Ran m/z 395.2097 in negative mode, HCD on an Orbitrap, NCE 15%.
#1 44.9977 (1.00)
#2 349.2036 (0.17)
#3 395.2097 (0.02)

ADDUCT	[M+HCOO]-
CANDIDATE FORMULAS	C13H28ClFN8 (+1.6 ppm), C21H26N4O (+2.4 ppm), C11H27FN10S (-2.8 ppm), C21H34S2 (+3.7 ppm), C13H30N6O3S (+4.2 ppm); 14 CHNOPSFCl formulas within 5 ppm
FORMULA	C21H26N4O
FRAGMENTS	349.2036 C21H25N4O-
SMILES	CC(C)(C)C(N)C(=O)NCc1cccc(Cn2cnc3ccccc32)c1
